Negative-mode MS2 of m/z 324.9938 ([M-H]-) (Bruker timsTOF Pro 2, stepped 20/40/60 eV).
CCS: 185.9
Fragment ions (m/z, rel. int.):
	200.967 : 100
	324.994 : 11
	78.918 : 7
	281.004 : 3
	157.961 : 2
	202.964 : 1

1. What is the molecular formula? C11H11BrN4O3
2. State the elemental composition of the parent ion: C11H10BrN4O3-
3. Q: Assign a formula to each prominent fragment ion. 281.004 C10H10BrN4O-; 200.967 C6H6BrN2O-; 78.918 Br-
4. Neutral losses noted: CO2 (carbon dioxide) to 281.004
5. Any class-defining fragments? 78.918 = bromide
6. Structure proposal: Cn1cc(Br)cc1C(=O)Nc1ccn(CC(=O)O)n1
